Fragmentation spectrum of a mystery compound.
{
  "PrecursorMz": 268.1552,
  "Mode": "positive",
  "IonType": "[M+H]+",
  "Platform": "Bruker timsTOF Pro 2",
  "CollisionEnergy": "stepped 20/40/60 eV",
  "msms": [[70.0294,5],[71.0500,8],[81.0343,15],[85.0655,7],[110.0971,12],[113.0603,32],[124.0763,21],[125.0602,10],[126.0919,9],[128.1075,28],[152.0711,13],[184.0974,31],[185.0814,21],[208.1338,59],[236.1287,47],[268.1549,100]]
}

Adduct [M+H]+ -> M = 268.1552 - 1.0073 = 267.1479 Da
Against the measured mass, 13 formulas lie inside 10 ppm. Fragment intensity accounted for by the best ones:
C7H21N7O2S +0.7 ppm, 81%
C14H21NO4 +3.2 ppm, 100%
C9H22ClN5O2 +6.4 ppm, 63%
C8H22N5O3P +7.1 ppm, 81%
C7H18FN7O3 +9.0 ppm, 64%
Scoring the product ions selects C14H21NO4 (mass error +3.2 ppm, RDBE 5).
Major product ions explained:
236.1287 C13H18NO3+, loss of methanol (CH4O)
208.1338 C12H18NO2+, loss of C2H4O2
184.0974 C9H14NO3+, loss of C5H8O
128.1075 C7H14NO+, loss of C7H8O3
113.0603 C6H9O2+, loss of C8H13NO2
Substructures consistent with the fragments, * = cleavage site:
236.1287 *C(=O)C1CCC1C(=O)N1CCOCC2(CC2)C1
208.1338 *C1CCC1C(=O)N1CCOCC2(CC2)C1
128.1075 *N1CCOCC2(CC2)C1
113.0603 *C1CCC1C(=O)OC
Confirmed: C1(C(=O)N2CCOCC3(CC3)C2)CCC1C(=O)OC (C14H21NO4).
